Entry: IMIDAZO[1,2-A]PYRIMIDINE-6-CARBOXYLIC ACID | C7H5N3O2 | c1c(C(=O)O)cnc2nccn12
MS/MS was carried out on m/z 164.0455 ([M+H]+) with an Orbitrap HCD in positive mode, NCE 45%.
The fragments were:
- intense (over 30%): 118.0398 [C6H4N3+] / 120.0555 [C6H6N3+] / 136.0504 [C6H6N3O+] / 164.0454 [C7H6N3O2+]
- moderate (5 to 30%): 97.0394
- faint (up to 5%): 79.0289 / 93.0445 / 108.0554
